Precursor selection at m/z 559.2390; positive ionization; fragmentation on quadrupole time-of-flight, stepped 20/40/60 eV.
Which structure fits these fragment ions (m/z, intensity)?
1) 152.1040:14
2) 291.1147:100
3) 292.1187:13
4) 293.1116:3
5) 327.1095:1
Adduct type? [2M+Na]+. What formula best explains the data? C13H20N2O2S. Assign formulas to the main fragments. 152.1040 C7H15NNaO+. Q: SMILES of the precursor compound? Cc1cscc1NC(=O)N1CCCC1CCCO.
